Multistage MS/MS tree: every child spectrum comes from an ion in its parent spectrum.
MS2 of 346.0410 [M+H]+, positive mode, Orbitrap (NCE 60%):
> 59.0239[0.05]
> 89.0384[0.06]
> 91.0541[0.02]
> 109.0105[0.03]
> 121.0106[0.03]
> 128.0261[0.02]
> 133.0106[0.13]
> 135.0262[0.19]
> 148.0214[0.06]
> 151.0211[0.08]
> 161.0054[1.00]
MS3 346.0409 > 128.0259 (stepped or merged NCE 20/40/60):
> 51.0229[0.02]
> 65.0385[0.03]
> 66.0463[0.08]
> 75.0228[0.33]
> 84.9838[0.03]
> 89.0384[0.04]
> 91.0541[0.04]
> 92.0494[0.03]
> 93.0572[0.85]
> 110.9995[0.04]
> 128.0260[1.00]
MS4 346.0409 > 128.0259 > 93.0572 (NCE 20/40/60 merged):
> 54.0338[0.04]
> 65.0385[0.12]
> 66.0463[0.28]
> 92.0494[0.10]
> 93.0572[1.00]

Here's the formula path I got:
C16H13ClN3O2S+ -(C10H6N2O2S)-> C6H7ClN+ -(Cl)-> C6H7N+
1. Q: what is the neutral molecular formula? C16H12ClN3O2S
2. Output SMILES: c1(Cl)cccc(NC(=O)NNC(=O)c2csc3ccccc23)c1
